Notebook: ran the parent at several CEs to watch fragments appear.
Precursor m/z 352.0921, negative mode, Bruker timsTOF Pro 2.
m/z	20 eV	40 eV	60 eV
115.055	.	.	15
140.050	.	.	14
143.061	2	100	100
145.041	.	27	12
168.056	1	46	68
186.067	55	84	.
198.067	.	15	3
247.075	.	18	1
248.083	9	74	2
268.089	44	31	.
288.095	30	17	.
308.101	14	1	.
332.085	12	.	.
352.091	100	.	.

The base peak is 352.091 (C16H13F3N3O3-) when the collision energy is low and 143.061 (C9H7N2-) when it is high.
Give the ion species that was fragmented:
[M-H]-
Which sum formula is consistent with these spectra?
C16H14F3N3O3
Connectivity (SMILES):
FC(F)(F)C1CN(C(=O)c2cc(-c3ccccc3)[nH]n2)CC1C(=O)O
Substance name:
(3S,4S)-1-(5-phenyl-1H-pyrazole-3-carbonyl)-4-(trifluoromethyl)pyrrolidine-3-carboxylic acid
